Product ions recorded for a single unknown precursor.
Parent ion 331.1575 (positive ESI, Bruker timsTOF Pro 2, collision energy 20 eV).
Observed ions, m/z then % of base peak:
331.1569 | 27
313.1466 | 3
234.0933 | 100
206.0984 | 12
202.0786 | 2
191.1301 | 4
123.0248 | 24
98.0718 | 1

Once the [M+H]+ adduct is accounted for, M = 331.1575 - 1.0073 = 330.1502 Da.
formula_candidates=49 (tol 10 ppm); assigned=C17H19FN4O2; error=+3.1 ppm; rdbe=10
Going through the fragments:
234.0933 C13H13FNO2+, loss of C4H7N3
206.0984 C12H13FNO+, loss of C5H7N3O
123.0248 C7H4FO+, loss of C10H16N4O
Matched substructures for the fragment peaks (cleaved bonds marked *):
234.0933 *C(=O)C1CCCN(C(=O)c2ccc(F)cc2)C1
206.0984 *C1CCCN(C(=O)c2ccc(F)cc2)C1
123.0248 *C(=O)c1ccc(F)cc1
Assigned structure Cn1ccc(NC(=O)C2CCCN(C(=O)c3ccc(F)cc3)C2)n1; molecular formula C17H19FN4O2.
